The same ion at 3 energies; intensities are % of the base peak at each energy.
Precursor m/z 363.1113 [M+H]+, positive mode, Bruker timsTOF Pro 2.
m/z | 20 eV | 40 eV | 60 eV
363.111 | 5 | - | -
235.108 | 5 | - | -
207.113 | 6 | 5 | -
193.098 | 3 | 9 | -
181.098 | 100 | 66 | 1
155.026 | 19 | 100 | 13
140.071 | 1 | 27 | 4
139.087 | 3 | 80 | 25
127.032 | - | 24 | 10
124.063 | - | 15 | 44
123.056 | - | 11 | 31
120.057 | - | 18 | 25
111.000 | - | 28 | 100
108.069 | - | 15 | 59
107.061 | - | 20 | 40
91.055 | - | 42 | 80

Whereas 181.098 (C9H13N2O2+) is the most intense fragment under gentle conditions, 111.000 (C6H4Cl+) prevails under harsh ones.
Question: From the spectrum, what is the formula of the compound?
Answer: C18H19ClN2O4
Question: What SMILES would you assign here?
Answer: COc1ccc(NC(C)=O)cc1NC(=O)C(C)Oc1cccc(Cl)c1
